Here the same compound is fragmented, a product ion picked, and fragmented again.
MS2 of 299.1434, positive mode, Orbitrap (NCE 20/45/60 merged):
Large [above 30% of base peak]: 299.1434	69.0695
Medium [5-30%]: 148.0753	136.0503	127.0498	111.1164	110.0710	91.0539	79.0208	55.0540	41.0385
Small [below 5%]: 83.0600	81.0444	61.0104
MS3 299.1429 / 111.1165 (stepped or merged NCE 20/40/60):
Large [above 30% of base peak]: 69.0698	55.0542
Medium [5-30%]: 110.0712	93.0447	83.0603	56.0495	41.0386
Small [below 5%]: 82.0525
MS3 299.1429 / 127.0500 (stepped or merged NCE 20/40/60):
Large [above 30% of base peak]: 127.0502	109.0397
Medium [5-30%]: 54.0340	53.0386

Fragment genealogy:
C14H23N2O3S+, minus C6H8N2O3S gives C8H15+
ADDUCT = [M+H]+
FORMULA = C14H22N2O3S
SMILES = CC1CC(C)CC(c2nc(C3(S(C)(=O)=O)CC3)no2)C1
NAME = 5-(3,5-dimethylcyclohexyl)-3-(1-methanesulfonylcyclopropyl)-1,2,4-oxadiazole
